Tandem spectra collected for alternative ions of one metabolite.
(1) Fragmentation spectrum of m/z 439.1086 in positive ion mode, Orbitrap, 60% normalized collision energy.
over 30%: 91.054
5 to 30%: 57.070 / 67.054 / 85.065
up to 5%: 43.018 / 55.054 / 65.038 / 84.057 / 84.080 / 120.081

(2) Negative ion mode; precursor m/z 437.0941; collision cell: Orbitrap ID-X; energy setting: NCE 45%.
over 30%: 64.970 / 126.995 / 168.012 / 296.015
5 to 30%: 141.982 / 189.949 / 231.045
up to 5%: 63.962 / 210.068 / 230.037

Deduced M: 438.1013 from 439.1086 as [M+H]+, 438.1014 from 437.0941 as [M-H]-.
1. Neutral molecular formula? C20H23ClN2O5S
2. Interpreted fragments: from the [M+H]+ precursor, 91.054 C7H7+, 85.065 C5H9O+, 67.054 C5H7+, 57.070 C4H9+, 43.018 C2H3O+
3. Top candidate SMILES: O=C(COc1ccc(S(=O)(=O)NCc2ccccc2)cc1Cl)NCC1CCCO1
